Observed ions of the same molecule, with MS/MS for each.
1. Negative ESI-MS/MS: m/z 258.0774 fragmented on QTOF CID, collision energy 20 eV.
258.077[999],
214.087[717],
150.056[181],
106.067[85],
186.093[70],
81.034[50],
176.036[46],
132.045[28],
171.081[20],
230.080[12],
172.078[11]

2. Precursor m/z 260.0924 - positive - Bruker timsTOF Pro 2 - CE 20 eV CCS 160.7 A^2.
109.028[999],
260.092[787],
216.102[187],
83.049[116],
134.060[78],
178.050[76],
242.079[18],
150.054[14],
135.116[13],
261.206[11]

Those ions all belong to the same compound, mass 259.0847 from 258.0774 as [M-H]-; 259.0851 from 260.0924 as [M+H]+.
{"formula": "C14H13NO4", "fragments": "from the [M-H]- precursor, 214.087 C13H12NO2-, 186.093 C12H12NO-, 150.056 C8H8NO2-, 106.067 C7H8N-, 81.034 C5H5O-", "smiles": "Cc1cc(NC(=O)c2ccoc2C)ccc1C(=O)O"}
